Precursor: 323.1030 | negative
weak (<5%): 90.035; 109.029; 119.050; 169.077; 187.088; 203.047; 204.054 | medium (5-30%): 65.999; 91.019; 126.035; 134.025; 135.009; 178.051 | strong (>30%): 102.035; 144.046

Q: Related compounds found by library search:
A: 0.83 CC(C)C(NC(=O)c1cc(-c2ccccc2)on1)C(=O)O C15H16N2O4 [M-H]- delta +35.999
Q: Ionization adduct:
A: [M-H]-
Q: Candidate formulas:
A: C18H16N2O4 (-2.3 ppm), C11H21F4O4P (-3.3 ppm), C18H22ClFS (-3.7 ppm), C15H17FN2O5 (-5.8 ppm), C19H12N6 (-6.4 ppm); 61 CHNOPSFCl formulas within 10 ppm
Q: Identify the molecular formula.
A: C18H16N2O4
Q: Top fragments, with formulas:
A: 144.046 C9H6NO-; 135.009 C7H3O3-; 102.035 C7H4N-
Q: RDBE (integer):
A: 12
Q: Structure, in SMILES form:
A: CC(NC(=O)c1ccc(O)cc1O)c1ncc(-c2ccccc2)o1
Q: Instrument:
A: Bruker timsTOF Pro 2
Q: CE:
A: 40 eV
Q: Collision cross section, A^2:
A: 180.9
